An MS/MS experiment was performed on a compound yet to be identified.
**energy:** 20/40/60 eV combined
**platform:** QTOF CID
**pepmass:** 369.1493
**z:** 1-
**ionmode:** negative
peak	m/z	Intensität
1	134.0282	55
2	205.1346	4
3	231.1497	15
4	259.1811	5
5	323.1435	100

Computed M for [M+HCOO]-: 369.1493 - 44.9982 = 324.1511
Of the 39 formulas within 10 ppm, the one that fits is C16H24N2O3S (+1.0 ppm, RDBE 6).
With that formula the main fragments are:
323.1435 C16H23N2O3S-, loss of formic acid from the adduct (CH2O2)
259.1811 C16H23N2O-, loss of CH2O4S
231.1497 C14H19N2O-, loss of C3H6O4S
205.1346 C12H17N2O-, loss of C5H8O4S
134.0282 C4H8NO2S-, loss of C13H17NO3
Matched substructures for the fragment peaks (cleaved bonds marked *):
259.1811 *CCN(CC*)C(=O)NCCc1c(C)cc(C)cc1C
205.1346 *N(*)C(=O)NCCc1c(C)cc(C)cc1C
134.0282 *N1CCS(=O)(=O)CC1
These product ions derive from Cc1cc(C)c(CCNC(=O)N2CCS(=O)(=O)CC2)c(C)c1, molecular formula C16H24N2O3S.
